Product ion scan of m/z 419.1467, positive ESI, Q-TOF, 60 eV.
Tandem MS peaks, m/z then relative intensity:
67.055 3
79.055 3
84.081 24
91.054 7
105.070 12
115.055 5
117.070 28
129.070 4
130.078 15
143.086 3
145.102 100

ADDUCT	[M+H]+
FORMULA	C21H26N2O3S2
SMILES	C1CCc2ccc(CC(=O)N3CCC(NS(=O)(=O)c4cccs4)CC3)cc2C1
